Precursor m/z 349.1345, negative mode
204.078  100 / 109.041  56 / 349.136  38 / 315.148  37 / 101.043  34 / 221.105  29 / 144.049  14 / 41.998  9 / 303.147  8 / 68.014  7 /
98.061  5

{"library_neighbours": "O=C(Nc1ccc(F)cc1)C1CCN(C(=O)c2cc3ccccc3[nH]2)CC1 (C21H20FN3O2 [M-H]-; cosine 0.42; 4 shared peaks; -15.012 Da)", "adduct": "[M-H]-", "formula": "C16H22N4O3S", "rdbe": "8", "name": "N-[(3R)-1-(2-methyl-6-oxo-1,6-dihydropyrimidine-4-carbonyl)pyrrolidin-3-yl]thiane-3-carboxamide", "smiles": "Cc1nc(C(=O)N2CCC(NC(=O)C3CCCSC3)C2)cc(=O)[nH]1", "instrument": "Orbitrap ID-X", "collision_energy": "NCE 45"}
